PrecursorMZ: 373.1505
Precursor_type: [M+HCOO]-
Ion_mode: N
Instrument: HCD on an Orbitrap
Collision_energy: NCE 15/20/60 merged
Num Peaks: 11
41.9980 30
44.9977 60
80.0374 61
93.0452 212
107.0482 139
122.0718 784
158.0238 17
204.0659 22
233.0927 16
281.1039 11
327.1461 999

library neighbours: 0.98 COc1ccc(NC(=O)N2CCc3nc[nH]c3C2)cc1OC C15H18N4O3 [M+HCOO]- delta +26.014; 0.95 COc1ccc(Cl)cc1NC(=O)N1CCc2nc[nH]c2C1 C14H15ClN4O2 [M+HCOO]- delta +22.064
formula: C17H20N4O3
precursor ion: C18H21N4O5-
diagnostic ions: 41.9980 = cyanate
rdbe: 10
smiles: CCOC(=O)Cc1ccc(NC(=O)N2CCc3nc[nH]c3C2)cc1
name: ETHYL 2-[4-({1H,4H,5H,6H,7H-IMIDAZO[4,5-C]PYRIDINE-5-CARBONYL}AMINO)PHENYL]ACETATE
